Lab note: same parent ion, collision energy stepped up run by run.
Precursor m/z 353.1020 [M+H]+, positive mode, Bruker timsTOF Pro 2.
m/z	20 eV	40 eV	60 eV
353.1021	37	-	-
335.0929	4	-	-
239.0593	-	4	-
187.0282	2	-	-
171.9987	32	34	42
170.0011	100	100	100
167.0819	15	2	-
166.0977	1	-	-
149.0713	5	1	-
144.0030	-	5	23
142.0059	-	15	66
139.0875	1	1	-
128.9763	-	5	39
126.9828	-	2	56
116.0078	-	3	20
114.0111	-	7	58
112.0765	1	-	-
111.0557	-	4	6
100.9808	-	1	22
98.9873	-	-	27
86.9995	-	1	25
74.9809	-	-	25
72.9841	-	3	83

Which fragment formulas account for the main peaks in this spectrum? 170.0011 C7H5ClNO2+; 167.0819 C8H11N2O2+; 142.0059 C6H5ClNO+; 114.0111 C5H5ClN+; 98.9873 C4H2ClN+. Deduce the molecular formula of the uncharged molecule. C15H17ClN4O4. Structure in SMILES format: COc1ncc(C(=O)NC2COCC2Oc2cnn(C)c2)cc1Cl.
